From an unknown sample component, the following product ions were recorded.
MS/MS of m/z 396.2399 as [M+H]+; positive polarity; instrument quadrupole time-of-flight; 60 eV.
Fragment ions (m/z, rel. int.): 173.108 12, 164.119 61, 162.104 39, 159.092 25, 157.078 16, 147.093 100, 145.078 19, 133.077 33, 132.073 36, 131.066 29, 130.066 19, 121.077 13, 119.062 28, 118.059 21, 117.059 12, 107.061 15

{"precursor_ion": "C22H30N5O2+", "formula": "C22H29N5O2", "smiles": "COCCn1nccc1C12CCC(C1)C2C(=O)N1CCC(c2ncccn2)CC1"}
